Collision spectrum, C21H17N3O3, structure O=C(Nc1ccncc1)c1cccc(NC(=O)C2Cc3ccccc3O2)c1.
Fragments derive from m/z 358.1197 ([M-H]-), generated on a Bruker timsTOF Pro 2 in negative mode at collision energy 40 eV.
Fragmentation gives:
>30%:
119.050 [C8H7O-] 169.078 [C11H9N2-] 212.083 [C12H10N3O-]
5-30%:
92.051 [C6H6N-] 117.034 [C8H5O-] 119.025 [C6H3N2O-]
<5%:
93.046 [C5H5N2-] 132.047 [C8H6NO-] 167.061 [C11H7N2-] 210.066 [C12H8N3O-]
